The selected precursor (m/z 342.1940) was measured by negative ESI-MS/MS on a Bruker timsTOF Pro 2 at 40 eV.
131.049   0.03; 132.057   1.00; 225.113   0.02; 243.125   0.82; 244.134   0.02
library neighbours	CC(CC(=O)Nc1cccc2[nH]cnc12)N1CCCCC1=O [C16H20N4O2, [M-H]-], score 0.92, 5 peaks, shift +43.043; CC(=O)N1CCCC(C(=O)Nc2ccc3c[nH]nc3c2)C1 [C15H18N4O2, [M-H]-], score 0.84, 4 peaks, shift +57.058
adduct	[M-H]-
neutral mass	343.2008
formula	C18H25N5O2
fragments	243.125 C13H15N4O-, 132.057 C7H6N3-
smiles	C(=O)(Nc1cccc2[nH]cnc12)C1CCCN(C(=O)NCC(C)C)C1
